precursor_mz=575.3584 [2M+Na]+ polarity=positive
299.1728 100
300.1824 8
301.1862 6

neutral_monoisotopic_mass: 276.1838. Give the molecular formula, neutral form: C16H24N2O2. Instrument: Bruker timsTOF Pro 2. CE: 20/40/60 eV combined. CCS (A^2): 239.1.
